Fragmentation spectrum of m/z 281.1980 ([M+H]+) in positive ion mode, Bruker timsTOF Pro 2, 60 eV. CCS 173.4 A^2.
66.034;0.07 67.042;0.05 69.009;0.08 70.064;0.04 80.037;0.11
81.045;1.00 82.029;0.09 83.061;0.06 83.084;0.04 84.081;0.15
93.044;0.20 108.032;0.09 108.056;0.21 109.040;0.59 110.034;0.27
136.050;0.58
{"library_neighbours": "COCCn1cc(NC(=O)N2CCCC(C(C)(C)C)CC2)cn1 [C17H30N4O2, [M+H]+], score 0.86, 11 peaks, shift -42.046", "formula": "C14H24N4O2", "fragments": "136.050 C6H6N3O+; 110.034 C4H4N3O+; 109.040 C5H5N2O+; 108.056 C5H6N3+; 81.045 C4H5N2+", "smiles": "n1cc(NC(=O)N(C)C(C)C2(C)CC2)cn1CCOC", "name": "1-[1-(2-methoxyethyl)-1H-pyrazol-4-yl]-3-methyl-3-[1-(1-methylcyclopropyl)ethyl]urea"}
